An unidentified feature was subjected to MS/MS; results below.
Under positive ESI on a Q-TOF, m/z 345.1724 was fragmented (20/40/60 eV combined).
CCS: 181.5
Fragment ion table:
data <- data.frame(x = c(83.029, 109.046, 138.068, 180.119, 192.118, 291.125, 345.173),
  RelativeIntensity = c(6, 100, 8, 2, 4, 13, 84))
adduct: [M+H]+
formula: C18H21FN4O2
smiles: C(=O)(C1CCc2n[nH]c(=O)n2C1)N(Cc1ccccc1F)CC1CC1
